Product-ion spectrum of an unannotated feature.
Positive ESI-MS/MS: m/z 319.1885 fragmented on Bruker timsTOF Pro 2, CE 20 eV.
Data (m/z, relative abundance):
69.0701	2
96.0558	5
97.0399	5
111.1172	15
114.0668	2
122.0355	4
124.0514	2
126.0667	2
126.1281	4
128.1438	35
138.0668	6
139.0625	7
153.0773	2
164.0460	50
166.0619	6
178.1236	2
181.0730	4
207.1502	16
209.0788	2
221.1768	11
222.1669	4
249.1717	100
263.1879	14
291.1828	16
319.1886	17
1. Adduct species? [M+H]+
2. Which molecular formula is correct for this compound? C15H22N6O2
3. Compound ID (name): 1-[(5-methyl-1,2,4-oxadiazol-3-yl)methyl]-N-[(1-methylcyclohexyl)methyl]-1H-1,2,3-triazole-4-carboxamide
4. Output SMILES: Cc1nc(Cn2cc(C(=O)NCC3(C)CCCCC3)nn2)no1
